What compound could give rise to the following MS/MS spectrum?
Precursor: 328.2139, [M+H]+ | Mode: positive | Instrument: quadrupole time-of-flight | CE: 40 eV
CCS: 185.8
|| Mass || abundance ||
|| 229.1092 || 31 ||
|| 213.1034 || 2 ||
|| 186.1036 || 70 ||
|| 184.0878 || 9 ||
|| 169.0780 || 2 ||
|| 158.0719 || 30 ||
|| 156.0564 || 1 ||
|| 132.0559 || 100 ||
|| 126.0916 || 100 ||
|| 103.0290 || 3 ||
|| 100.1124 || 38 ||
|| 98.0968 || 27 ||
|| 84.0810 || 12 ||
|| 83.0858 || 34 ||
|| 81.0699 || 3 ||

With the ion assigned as [M+H]+, the free molecule has mass 328.2139 - 1.0073 = 327.2066.
Candidates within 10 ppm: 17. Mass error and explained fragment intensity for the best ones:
C18H25N5O +2.2 ppm, 100%
C13H25F4N5 +6.2 ppm, 53%
C17H29NO5 +6.3 ppm, 53%
Fragments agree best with C18H25N5O, which has 9 rings plus double bonds and a +2.2 ppm error.
So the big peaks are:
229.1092 C12H13N4O+, loss of C6H13N
186.1036 C11H12N3+, loss of C7H14N2O
158.0719 C9H8N3+, loss of C9H18N2O
132.0559 C7H6N3+, loss of C11H20N2O
126.0916 C7H12NO+, loss of C11H14N4
100.1124 C6H14N+, loss of C12H12N4O
98.0968 C6H12N+, loss of C12H14N4O
84.0810 C5H10N+, loss of C13H16N4O; tetrahydropyridinium (piperidine type)
83.0858 C6H11+, loss of C12H15N5O
The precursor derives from N-[1-(5-cyanopyridin-2-yl)piperidin-4-yl]-3-methylpiperidine-1-carboxamide (C18H25N5O), SMILES C1(C)CCCN(C(=O)NC2CCN(c3ccc(C#N)cn3)CC2)C1.
